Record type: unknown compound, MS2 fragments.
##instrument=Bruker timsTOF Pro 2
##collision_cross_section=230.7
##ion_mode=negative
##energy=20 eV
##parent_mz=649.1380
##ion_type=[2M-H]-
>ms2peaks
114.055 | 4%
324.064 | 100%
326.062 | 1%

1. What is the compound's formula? C15H16ClNO5
2. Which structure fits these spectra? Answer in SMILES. O=C(O)CN(C(=O)Cc1cc(Cl)c2c(c1)OCCO2)C1CC1
